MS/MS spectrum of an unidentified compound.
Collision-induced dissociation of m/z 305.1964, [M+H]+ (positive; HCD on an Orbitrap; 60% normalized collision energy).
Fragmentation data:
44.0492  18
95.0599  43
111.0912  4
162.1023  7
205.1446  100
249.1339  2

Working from [M+H]+: M = 305.1964 - 1.0073 = 304.1891 Da.
Entry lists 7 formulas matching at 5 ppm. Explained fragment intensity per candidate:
C11H25ClN8 +0.2 ppm, 39%
C11H24F4N4O +1.6 ppm, 10%
C9H21FN10O +2.4 ppm, 95%
C16H24N4O2 -2.6 ppm, 100%
C9H24N10S -4.9 ppm, 39%
Fragment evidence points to C16H24N4O2; deviation -2.6 ppm, 7 rings plus double bonds.
The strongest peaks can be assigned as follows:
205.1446 C11H17N4+, loss of C5H8O2 (Boc group as isobutene + CO2)
162.1023 C9H12N3+, loss of C7H13NO2
111.0912 C6H11N2+, loss of C10H14N2O2
95.0599 C5H7N2+, loss of C11H18N2O2
44.0492 C2H6N+, loss of C14H19N3O2
Fragmentation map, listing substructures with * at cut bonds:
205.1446 *N1CC2CN(c3cc(C)ncn3)CC2C1
162.1023 *C1CN(c2cc(C)ncn2)CC1*
111.0912 *N1CC2CN(*)CC2C1
95.0599 *c1cc(C)ncn1
Annotation: Cc1cc(N2CC3CN(C(=O)OC(C)(C)C)CC3C2)ncn1, C16H24N4O2
